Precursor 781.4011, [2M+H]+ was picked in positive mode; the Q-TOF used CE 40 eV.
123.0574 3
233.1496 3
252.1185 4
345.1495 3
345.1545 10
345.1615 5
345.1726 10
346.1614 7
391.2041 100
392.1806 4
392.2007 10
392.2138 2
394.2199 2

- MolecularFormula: C21H27FN2O4
- Predicted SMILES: C(=O)(OCC)C1(C(=O)N2CCC(C(=O)NCc3ccc(C)c(F)c3)CC2)CC1
